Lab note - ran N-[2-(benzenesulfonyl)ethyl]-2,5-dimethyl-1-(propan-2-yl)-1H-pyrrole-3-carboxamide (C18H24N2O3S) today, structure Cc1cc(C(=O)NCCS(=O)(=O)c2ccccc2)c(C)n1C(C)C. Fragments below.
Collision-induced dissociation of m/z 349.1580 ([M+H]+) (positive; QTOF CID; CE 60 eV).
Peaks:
below 5%	67.0542
5-30%	94.0653,164.1074
above 30% of base peak	122.0605
Ion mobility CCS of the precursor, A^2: 185.6
